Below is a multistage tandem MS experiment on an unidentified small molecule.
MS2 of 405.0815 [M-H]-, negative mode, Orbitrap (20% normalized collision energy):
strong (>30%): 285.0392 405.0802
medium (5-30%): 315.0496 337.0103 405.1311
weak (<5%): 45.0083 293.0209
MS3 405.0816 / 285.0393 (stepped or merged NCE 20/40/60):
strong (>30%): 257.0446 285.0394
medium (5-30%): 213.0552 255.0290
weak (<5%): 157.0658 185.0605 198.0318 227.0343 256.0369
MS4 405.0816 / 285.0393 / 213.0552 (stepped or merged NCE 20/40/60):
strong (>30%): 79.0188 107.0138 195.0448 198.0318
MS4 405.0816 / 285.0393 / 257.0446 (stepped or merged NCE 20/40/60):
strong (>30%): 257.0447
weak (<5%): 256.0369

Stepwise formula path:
C19H17O10-, minus C4H8O4 gives C15H9O6-, minus C2O3 gives C13H9O3-
C19H17O10-, minus C4H8O4 gives C15H9O6-, minus CO gives C14H9O5-
Question: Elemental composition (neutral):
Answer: C19H18O10
Question: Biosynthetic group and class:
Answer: Shikimates and Phenylpropanoids; Xanthones
Question: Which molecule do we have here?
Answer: Lancerin
Question: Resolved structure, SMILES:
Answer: c12cc(O)ccc1oc1c(C3OC(CO)C(O)C(O)C3O)c(O)cc(O)c1c2=O
